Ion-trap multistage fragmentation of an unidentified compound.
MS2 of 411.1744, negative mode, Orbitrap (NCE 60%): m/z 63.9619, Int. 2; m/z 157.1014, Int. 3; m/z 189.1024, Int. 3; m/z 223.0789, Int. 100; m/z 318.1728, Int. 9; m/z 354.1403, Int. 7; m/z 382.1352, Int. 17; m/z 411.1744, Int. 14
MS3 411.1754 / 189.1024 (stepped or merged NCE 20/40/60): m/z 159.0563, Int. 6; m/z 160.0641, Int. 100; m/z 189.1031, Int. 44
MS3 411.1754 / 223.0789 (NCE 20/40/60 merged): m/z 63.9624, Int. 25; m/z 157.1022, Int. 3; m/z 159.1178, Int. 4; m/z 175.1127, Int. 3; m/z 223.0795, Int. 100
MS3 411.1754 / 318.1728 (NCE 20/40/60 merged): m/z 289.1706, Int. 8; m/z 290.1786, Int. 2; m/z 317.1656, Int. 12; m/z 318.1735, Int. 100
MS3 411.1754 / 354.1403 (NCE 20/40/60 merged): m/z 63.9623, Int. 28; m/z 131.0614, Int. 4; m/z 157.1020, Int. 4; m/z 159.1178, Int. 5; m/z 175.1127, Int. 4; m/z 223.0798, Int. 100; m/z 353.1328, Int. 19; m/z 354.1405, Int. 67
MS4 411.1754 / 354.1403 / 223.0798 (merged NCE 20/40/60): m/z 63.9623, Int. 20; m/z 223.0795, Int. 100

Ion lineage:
C23H27N2O3S-, minus C12H14O2S gives C11H13N2O-
C23H27N2O3S-, minus C11H12N2O gives C12H15O2S-
C23H27N2O3S-, minus C3H5O gives C20H22N2O2S-, minus C8H7N2 gives C12H15O2S-
{"adduct": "[M-H]-", "formula": "C23H28N2O3S", "name": "4-CYCLOHEXYL-N-(1-ETHYL-2-OXO-1,2,3,4-TETRAHYDROQUINOLIN-6-YL)BENZENE-1-SULFONAMIDE", "smiles": "CCN1C(=O)CCc2cc(NS(=O)(=O)c3ccc(C4CCCCC4)cc3)ccc21"}
